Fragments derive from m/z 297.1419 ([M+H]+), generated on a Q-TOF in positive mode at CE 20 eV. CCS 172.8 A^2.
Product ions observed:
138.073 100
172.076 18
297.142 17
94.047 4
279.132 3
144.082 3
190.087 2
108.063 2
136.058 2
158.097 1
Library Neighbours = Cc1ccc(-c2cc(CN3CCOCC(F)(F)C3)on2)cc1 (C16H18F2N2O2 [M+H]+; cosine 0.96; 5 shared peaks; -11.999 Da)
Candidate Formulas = C15H18F2N2O2 (+3.3 ppm), C12H25ClN2O2S (+7.1 ppm), C8H15F3N8O (+8.5 ppm), C14H20N2O5 (-8.8 ppm); 27 CHNOPSFCl formulas within 10 ppm
Formula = C15H18F2N2O2
Smiles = Cc1ccc(-c2cc(CN(CCO)CC(F)F)on2)cc1
